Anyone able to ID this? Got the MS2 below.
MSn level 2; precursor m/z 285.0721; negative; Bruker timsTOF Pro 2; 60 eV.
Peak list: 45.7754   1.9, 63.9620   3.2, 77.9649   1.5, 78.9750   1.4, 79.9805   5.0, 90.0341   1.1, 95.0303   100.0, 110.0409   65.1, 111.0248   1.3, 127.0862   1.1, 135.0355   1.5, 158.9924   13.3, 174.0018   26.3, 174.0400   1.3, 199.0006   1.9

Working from [M-H]-: M = 285.0721 + 1.0073 = 286.0794 Da.
Note: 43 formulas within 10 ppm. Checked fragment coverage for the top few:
C12H15FN2O3S +2.2 ppm, 98%
C8H14F3N4O2P -4.4 ppm, 96%
C15H14N2O2S +6.2 ppm, 98%
C7H18N4O4S2 +8.5 ppm, 98%
Peak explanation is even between C12H15FN2O3S and C15H14N2O2S. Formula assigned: C12H15FN2O3S (+2.2 ppm, RDBE 6).
Breaking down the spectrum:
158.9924 C6H4FO2S-, loss of C6H10N2O
95.0303 C6H4F-, loss of C6H10N2O3S
79.9805 H2NO2S-, loss of C12H12FNO
63.9620 O2S-, loss of C12H14FN2O
Which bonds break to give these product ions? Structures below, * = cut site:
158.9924 *S(=O)(=O)c1ccc(F)cc1
95.0303 *c1ccc(F)cc1
79.9805 *NS(*)(=O)=O
Output: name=4-fluoro-N-(2-oxoazepan-3-yl)benzene-1-sulfonamide; formula=C12H15FN2O3S; smiles=O=C1NCCCCC1NS(=O)(=O)c1ccc(F)cc1
